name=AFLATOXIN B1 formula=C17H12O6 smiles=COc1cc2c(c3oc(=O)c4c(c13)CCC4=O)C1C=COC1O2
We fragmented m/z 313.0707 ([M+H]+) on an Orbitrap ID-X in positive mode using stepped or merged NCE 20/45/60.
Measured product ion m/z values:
mz,intensity,formula
158.073,53,C11H10O+
185.060,70,C12H9O2+
186.068,70,C12H10O2+
187.076,58,C12H11O2+
201.091,86,C13H13O2+
213.055,144,C13H9O3+
214.063,237,C13H10O3+
224.047,41,C14H8O3+
229.086,80,C14H13O3+
241.050,446,C14H9O4+
242.058,148,C14H10O4+
243.066,65,C14H11O4+
253.050,46,C15H9O4+
257.081,88,C15H13O4+
269.045,207,C15H9O5+
270.053,190,C15H10O5+
284.069,91,C16H12O5+
285.077,269,C16H13O5+
298.048,53,C16H10O6+
313.071,999,C17H13O6+
